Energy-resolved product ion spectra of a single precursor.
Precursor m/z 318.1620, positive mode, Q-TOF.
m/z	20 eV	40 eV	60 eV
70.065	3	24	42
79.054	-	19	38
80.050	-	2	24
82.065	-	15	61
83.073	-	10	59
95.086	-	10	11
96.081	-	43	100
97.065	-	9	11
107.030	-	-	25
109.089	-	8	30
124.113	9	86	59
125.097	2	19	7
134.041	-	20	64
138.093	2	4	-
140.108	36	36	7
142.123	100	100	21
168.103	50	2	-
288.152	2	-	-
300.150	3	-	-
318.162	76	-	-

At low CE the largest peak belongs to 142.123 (C8H16NO+); by high CE, 96.081 (C6H10N+) is largest.
adduct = [M+H]+
fragments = 168.103 C9H14NO2+, 142.123 C8H16NO+, 140.108 C8H14NO+, 134.041 C8H5FN+, 125.097 C8H13O+, 124.113 C8H14N+, 109.089 C7H11N+, 107.030 C7H4F+
formula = C17H20FN3O2
smiles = C1(C2CCCN2C(=O)NCc2cc(C#N)ccc2F)CCCO1
